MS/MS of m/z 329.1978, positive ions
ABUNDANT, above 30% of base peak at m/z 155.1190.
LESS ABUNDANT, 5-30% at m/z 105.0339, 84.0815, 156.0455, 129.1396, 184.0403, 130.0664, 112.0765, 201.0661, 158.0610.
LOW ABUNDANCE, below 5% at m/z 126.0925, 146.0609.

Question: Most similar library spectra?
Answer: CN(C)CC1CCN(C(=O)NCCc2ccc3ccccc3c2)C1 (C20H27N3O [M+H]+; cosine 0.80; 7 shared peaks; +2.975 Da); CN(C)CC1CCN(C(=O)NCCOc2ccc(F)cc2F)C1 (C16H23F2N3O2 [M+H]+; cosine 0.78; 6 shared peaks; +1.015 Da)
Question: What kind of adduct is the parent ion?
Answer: [M+H]+
Question: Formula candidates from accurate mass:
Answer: C15H25FN4O3 (-1.7 ppm), C18H24N4O2 (+1.8 ppm), C17H28O6 (+5.9 ppm); 29 CHNOPSFCl formulas within 10 ppm
Question: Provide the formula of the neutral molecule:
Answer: C18H24N4O2
Question: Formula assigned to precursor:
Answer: C18H25N4O2+
Question: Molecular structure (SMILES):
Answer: Cc1noc(-c2ccccc2)c1NC(=O)N1CCC(CN(C)C)C1
Question: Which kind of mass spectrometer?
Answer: Bruker timsTOF Pro 2
Question: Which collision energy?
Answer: 40 eV
Question: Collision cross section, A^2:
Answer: 175.6
